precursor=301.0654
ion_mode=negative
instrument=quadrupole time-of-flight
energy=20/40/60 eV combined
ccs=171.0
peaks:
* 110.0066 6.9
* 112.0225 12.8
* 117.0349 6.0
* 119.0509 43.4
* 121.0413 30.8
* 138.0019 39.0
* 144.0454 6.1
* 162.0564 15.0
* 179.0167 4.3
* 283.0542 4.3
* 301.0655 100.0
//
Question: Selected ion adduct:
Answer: [M-H]-
Question: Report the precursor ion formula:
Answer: C15H13N2O3S-
Question: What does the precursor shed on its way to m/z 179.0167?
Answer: C6H6N2O
Question: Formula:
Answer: C15H14N2O3S
Question: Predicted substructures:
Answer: amide; benzene ring; thiophene
Question: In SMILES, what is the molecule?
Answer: Cc1cc(C(N)=O)c(NC(=O)C2Cc3ccccc3O2)s1
